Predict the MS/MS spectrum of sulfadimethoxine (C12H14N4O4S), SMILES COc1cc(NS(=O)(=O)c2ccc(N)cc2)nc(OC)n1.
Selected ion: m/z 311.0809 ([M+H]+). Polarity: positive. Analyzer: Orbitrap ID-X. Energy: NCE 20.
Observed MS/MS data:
mz:108.044, height:2 / mz:156.011, height:24 / mz:156.077, height:21 / mz:218.023, height:5 / mz:245.103, height:9 / mz:311.081, height:100.
